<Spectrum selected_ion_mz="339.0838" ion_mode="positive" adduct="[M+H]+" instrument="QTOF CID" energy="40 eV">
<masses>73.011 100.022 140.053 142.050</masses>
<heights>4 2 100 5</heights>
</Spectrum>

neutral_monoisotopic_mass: 338.0759. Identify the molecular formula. C15H18N2O3S2. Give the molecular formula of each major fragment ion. 140.053 C7H10NS+. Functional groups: amide; sulfone; benzene ring; thiazole. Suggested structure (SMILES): Cc1csc(C(C)(C)NC(=O)c2cccc(S(C)(=O)=O)c2)n1.
